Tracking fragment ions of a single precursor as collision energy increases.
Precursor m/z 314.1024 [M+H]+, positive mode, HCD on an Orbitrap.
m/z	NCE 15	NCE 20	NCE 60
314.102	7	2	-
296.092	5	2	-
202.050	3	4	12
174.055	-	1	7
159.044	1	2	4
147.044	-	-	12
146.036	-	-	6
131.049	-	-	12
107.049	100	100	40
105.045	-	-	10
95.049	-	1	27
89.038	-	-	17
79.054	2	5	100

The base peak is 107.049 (C7H7O+) when the collision energy is low and 79.054 (C6H7+) when it is high.
1. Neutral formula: C17H15NO5
2. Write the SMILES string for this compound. O=C(NCCC(O)c1ccco1)c1cc(=O)c2ccccc2o1
